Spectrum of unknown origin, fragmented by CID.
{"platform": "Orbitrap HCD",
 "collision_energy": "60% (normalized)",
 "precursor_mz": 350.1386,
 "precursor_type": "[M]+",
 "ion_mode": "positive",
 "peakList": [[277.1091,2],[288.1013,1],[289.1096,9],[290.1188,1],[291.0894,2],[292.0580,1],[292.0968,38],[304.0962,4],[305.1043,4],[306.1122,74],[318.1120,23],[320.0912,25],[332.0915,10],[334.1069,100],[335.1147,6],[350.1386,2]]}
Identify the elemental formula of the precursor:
C21H20NO4+
Assign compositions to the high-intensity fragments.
334.1069 C20H16NO4+; 320.0912 C19H14NO4+; 318.1120 C20H16NO3+; 306.1122 C19H16NO3+; 292.0968 C18H14NO3+
What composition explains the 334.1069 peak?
C20H16NO4+
Which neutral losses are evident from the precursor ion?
CH4O (methanol) to 318.1120
Composition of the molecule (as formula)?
C21H20NO4+
Likely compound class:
Alkaloids and derivatives > Protoberberine alkaloids and derivatives
Contained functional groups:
methoxy, benzene ring, pyridine
Deduced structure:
COc1ccc2c(C)c3[n+](cc2c1OC)CCc1cc2c(cc1-3)OCO2
Best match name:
13-Methylberberine
